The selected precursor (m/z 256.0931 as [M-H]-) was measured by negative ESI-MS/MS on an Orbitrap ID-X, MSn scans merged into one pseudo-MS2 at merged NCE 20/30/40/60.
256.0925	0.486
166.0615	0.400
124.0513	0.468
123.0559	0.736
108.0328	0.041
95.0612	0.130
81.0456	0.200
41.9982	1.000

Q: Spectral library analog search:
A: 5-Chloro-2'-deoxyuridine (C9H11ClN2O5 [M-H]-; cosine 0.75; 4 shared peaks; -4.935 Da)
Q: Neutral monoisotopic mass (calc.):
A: 257.1012
Q: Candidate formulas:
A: C10H15N3O5 (-3.1 ppm), C9H21FNO2PS (-4.2 ppm), C10H21ClFNOS (-4.9 ppm); 10 CHNOPSFCl formulas within 5 ppm
Q: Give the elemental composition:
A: C10H15N3O5
Q: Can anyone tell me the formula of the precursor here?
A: C10H14N3O5-
Q: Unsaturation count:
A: 5
Q: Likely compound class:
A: Pyrimidine nucleosides
Q: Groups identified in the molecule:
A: alcohol; pyrimidine
Q: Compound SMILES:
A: Cc1cn(C2OC(CO)C(O)C2O)c(=O)nc1N
Q: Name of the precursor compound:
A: 5-Methylcytidine
